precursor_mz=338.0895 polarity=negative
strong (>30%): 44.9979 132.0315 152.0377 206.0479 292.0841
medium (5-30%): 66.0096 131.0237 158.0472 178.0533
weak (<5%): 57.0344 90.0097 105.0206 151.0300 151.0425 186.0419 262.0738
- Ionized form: [M+HCOO]-
- Suggest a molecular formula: C12H12FN5O3
- Best-matching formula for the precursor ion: C13H13FN5O5-
- Major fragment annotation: 292.0841 C12H11FN5O3-; 152.0377 C5H3FN5-; 132.0315 C5H2N5-
- Any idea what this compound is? Islatravir
- Structure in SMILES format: C#CC1(CO)OC(n2cnc3c(N)nc(F)nc32)CC1O
- Instrument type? Orbitrap ID-X, MSn scans merged into one pseudo-MS2
- Which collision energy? stepped or merged NCE 15/20/40/60
